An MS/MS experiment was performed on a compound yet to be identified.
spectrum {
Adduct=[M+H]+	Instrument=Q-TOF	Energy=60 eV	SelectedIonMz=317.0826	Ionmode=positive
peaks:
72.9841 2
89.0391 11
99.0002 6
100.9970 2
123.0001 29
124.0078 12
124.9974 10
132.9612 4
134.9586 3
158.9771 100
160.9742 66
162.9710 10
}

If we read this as [M+H]+, the neutral should be 317.0826 - 1.0073 = 316.0753 Da.
Formula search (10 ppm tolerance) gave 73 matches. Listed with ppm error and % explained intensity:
C9H15ClF2N4O4 +1.1 ppm, 48%
C8H15F2N4O5P +1.6 ppm, 52%
C14H18Cl2N2O2 +2.5 ppm, 65%
C13H18ClN2O3P +3.1 ppm, 65%
C8H18FN4O4PS -5.4 ppm, 39%
Rather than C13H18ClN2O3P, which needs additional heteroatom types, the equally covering C14H18Cl2N2O2 is selected (+2.5 ppm, RDBE 6).
Fragment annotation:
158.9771 C7H5Cl2+, loss of C7H14N2O2
124.0078 C7H5Cl+, loss of C7H14ClN2O2
123.0001 C7H4Cl+, loss of C7H15ClN2O2
89.0391 C7H5+, loss of C7H14Cl2N2O2
Bond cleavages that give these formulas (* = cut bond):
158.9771 *Cc1cc(Cl)cc(Cl)c1
The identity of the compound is CN(Cc1cc(Cl)cc(Cl)c1)C(=O)NCC1CCOC1, formula C14H18Cl2N2O2.
